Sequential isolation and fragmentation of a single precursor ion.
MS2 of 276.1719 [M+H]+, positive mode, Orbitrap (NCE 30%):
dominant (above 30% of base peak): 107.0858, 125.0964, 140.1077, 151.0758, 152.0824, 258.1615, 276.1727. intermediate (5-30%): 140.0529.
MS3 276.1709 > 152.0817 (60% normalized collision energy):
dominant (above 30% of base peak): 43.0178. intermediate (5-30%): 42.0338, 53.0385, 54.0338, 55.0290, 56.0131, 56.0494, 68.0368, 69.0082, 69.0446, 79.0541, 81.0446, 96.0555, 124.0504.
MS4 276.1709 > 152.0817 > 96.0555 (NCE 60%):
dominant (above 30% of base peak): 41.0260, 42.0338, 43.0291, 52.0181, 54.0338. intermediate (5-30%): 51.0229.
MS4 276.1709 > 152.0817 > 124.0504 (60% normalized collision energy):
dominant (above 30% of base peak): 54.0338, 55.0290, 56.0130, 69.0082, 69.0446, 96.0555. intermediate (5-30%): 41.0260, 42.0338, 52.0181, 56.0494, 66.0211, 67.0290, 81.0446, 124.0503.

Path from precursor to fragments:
C15H22N3O2+ -(C8H12O)-> C7H10N3O+ -(C3H4O)-> C4H6N3+
C15H22N3O2+ -(C8H12O)-> C7H10N3O+ -(C2H4)-> C5H6N3O+
1. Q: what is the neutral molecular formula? C15H21N3O2
2. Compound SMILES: CCc1[nH]nc(NC(=O)c2cc(C(C)C)oc2C)c1C
